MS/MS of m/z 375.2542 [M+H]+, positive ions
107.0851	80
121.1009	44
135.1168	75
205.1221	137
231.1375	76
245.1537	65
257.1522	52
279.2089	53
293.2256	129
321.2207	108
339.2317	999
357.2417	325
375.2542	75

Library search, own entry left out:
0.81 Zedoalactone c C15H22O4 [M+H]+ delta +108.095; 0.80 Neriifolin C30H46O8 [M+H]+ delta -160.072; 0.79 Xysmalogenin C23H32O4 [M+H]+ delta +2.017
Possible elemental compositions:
C20H35FO5 (+0.2 ppm), C24H30N4 (-0.3 ppm), C21H39FS2 (-2.1 ppm), C23H34O4 (+3.2 ppm), C21H36F2OS (+3.8 ppm); 12 CHNOPSFCl formulas within 5 ppm
Determine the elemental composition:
C23H34O4
Looking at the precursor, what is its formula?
C23H35O4+
Degree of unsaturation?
7
Is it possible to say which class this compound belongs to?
Steroid lactones
Classify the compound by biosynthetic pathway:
Terpenoids; Steroids; Cardenolides
Identify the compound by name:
Uzarigenin
SMILES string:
C1(C2=CC(=O)OC2)CCC2(O)C3CCC4CC(O)CCC4(C)C3CCC12C
Family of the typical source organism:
Apocynaceae
Instrument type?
Orbitrap ID-X
Which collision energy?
NCE 20%
